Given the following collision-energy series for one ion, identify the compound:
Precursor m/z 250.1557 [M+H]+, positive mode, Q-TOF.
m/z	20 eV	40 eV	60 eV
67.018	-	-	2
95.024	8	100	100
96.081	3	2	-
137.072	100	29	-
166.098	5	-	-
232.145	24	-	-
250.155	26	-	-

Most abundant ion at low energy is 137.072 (C7H9N2O+); at high energy it is 95.024 (C4H3N2O+).
Which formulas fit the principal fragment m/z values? 232.145 C13H18N3O+; 137.072 C7H9N2O+; 95.024 C4H3N2O+. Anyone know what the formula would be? C13H19N3O2. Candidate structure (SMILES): C(=O)(c1ccn(C(C)C)n1)N1CC(O)C2(CC2)C1. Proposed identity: 5-[1-(propan-2-yl)-1H-pyrazole-3-carbonyl]-5-azaspiro[2.4]heptan-7-ol.
